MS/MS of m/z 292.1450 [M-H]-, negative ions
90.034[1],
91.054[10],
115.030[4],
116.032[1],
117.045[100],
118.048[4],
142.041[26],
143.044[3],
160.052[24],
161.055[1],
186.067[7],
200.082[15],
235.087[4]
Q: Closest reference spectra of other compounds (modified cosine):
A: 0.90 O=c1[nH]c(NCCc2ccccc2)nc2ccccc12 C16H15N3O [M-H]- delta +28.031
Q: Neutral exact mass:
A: 293.1528
Q: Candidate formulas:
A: C18H19N3O (-1.8 ppm), C12H24ClN3O3 (+5.7 ppm), C15H20FN3O2 (-5.7 ppm), C17H24ClNO (-8.1 ppm), C12H21F2N3O3 (-9.6 ppm); 15 CHNOPSFCl formulas within 10 ppm
Q: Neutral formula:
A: C18H19N3O
Q: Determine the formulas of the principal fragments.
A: 160.052 C8H6N3O-, 142.041 C8H4N3-, 117.045 C7H5N2-
Q: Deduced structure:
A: CCC(Cc1ccccc1)NC(=O)c1cccc2cn[nH]c12
Q: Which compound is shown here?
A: N-(1-phenylbutan-2-yl)-1H-indazole-7-carboxamide
Q: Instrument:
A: Bruker timsTOF Pro 2
Q: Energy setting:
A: 40 eV
Q: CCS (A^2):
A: 174.0
